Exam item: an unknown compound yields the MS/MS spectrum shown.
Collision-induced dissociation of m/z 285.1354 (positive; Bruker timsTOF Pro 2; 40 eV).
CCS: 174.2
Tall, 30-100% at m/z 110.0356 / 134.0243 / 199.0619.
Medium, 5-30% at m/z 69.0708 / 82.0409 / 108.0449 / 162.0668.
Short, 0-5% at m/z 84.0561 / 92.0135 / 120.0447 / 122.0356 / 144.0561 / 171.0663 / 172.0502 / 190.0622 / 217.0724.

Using [M+H]+, the arithmetic 285.1354 - 1.0073 gives 284.1281 Da for M.
10 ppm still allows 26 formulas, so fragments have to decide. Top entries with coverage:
C15H16N4O2 +2.8 ppm, 100%
C13H21N2O3P -3.0 ppm, 100%
C10H17ClN8 +5.8 ppm, 98%
C8H13FN10O +8.2 ppm, 99%
NOTE: C15H16N4O2 and C13H21N2O3P tie on coverage -> reporting C15H16N4O2 (+2.8 ppm, RDBE 10)
Sub-formulas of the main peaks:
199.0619 C10H7N4O+, loss of C5H10O
162.0668 C8H8N3O+, loss of C7H9NO
134.0243 C7H4NO2+, loss of C8H13N3
110.0356 C4H4N3O+, loss of C11H13NO
108.0449 C6H6NO+, loss of C9H11N3O
82.0409 C3H4N3+, loss of C12H13NO2
69.0708 C5H9+, loss of C10H8N4O2
For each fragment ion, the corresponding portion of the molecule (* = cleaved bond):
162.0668 *C(=O)Nc1ccnn1C(*)C1CC1
134.0243 *C(=O)c1cc(C#N)oc1C
110.0356 *C(=O)Nc1ccnn1*
108.0449 *c1cc(C#N)oc1C
Compound: 5-cyano-N-[1-(1-cyclopropylethyl)-1H-pyrazol-5-yl]-2-methylfuran-3-carboxamide. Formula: C15H16N4O2. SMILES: Cc1oc(C#N)cc1C(=O)Nc1ccnn1C(C)C1CC1.
